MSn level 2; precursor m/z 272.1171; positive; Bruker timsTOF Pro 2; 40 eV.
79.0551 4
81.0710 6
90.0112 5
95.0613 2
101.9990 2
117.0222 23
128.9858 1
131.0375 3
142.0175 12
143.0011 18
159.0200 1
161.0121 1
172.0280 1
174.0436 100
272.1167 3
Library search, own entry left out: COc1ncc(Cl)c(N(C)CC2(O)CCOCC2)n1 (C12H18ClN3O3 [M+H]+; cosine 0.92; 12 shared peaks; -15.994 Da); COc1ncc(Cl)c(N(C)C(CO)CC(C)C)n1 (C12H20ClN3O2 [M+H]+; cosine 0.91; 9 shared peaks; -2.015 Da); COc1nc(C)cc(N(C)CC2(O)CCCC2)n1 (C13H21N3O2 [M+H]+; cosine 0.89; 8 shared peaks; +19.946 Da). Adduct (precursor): [M+H]+. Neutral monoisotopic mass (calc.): 271.1088. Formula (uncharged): C12H18ClN3O2. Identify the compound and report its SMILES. CN(CC1(O)CCCC1)c1nc(OC)ncc1Cl.
